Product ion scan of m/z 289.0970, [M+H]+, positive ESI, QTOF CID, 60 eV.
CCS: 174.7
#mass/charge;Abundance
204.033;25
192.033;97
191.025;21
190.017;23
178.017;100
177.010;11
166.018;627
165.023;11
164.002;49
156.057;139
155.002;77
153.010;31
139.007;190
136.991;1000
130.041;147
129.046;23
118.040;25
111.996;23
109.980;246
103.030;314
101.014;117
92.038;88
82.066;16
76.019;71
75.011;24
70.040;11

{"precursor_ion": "C13H14ClN6+", "fragments": "192.033 C9H7ClN3+; 178.017 C8H5ClN3+; 166.018 C7H5ClN3+; 139.007 C6H4ClN2+; 136.991 C6H2ClN2+; 130.041 C7H4N3+; 109.980 C5HClN+; 103.030 C6H3N2+", "formula": "C13H13ClN6", "smiles": "N#Cc1cnc(N2CCC(n3cncn3)CC2)c(Cl)c1", "name": "5-chloro-6-[4-(1H-1,2,4-triazol-1-yl)piperidin-1-yl]pyridine-3-carbonitrile"}
